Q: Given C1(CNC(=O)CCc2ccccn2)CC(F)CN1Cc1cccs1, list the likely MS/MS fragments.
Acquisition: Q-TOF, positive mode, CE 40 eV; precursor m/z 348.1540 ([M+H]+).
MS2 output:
(134.0602,816) (106.0653,186) (97.0108,999)
Ion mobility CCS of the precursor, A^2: 179.7
